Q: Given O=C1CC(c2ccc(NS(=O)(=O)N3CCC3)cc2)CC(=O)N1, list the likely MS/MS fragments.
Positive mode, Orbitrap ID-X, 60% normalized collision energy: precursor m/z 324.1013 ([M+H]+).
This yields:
s [>30%]: 146.0596 [C9H8NO+] / 84.0803 [C5H10N+] / 105.0694 [C8H9+] / 132.0805 [C9H10N+] / 130.0645 [C9H8N+] / 117.0570 [C8H7N+] / 133.0643 [C9H9O+] / 115.0538 [C9H7+] / 61.0103 / 118.0646 [C8H8N+] / 103.0541 [C8H7+] / 119.0598 / 95.0124 [C5H3O2+]
